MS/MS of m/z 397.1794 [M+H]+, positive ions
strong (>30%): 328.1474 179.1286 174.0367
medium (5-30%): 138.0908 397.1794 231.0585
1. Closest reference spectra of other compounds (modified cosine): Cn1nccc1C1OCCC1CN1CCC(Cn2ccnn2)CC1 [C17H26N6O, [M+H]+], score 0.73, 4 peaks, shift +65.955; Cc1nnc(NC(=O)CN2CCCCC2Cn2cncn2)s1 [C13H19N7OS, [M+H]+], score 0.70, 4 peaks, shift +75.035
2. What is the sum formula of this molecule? C20H24N6OS
3. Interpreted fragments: 328.1474 C18H22N3OS+; 231.0585 C12H11N2OS+; 179.1286 C9H15N4+; 174.0367 C10H8NS+; 138.0908 C8H12NO+
4. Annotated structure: O=C(CN1CCC(Cn2ccnn2)CC1)NC(c1ccccc1)c1nccs1
5. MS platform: Orbitrap ID-X
6. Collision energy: 20% (normalized)
